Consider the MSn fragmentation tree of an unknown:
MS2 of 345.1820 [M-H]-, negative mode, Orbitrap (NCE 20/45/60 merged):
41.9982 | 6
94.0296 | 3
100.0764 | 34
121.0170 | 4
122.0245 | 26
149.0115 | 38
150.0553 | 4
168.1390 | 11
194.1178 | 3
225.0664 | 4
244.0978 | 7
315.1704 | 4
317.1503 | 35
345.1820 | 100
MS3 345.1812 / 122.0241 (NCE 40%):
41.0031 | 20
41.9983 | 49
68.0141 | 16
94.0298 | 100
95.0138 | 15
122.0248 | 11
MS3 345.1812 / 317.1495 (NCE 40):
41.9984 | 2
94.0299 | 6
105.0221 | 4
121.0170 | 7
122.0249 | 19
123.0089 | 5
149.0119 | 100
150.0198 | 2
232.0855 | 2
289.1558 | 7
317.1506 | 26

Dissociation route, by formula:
C19H25N2O4-, minus C13H21NO2 gives C6H4NO2-
C19H25N2O4-, minus C2H4 gives C17H21N2O4-
{"formula": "C19H26N2O4", "smiles": "CC(C)(C)C(=O)N1CCC(C(=O)Nc2ccc3c(c2)OCCO3)CC1"}
